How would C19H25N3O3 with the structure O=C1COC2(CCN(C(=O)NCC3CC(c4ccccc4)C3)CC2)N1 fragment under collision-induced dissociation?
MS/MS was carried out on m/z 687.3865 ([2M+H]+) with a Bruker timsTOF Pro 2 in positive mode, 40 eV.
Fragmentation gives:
High, >30%: [157.0968, 344.1961]
Mid, 5-30%: [140.0708, 269.1677, 217.1318, 128.0688, 183.0811, 183.0768, 142.0754, 125.0715, 70.0639]
Low, <5%: [89.0613]
Collision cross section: 263.2
